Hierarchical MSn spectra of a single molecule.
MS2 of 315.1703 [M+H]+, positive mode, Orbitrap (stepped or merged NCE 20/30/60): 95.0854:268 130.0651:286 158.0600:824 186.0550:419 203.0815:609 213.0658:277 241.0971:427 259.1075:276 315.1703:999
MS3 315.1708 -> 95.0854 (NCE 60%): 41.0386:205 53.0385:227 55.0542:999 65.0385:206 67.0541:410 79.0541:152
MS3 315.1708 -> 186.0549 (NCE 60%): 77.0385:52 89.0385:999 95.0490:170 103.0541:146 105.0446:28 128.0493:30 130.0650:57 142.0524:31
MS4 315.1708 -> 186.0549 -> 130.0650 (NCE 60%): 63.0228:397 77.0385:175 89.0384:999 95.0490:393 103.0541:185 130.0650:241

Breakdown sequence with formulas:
C18H23N2O3+ -(C11H12N2O3)-> C7H11+
C18H23N2O3+ -(C7H15NO)-> C11H8NO2+ -(C2O2)-> C9H8N+
FORMULA	C18H22N2O3
SMILES	Cn1c(=O)cc(C(=O)NC2CCOC(C)(C)C2)c2ccccc21
